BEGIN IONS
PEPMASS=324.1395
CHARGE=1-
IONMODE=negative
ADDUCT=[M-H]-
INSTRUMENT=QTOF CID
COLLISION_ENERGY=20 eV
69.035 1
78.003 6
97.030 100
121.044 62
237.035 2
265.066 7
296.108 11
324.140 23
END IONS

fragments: 296.108 C13H18N3O3S-; 265.066 C12H13N2O3S-; 121.044 C3H9N2OS-; 97.030 C5H5O2-; 78.003 CH4NOS-
formula: C15H23N3O3S
groups: amide; alcohol; benzene ring
smiles: CN(C)S(C)(=O)=NCc1ccc(NC(=O)C2(O)CCC2)cc1
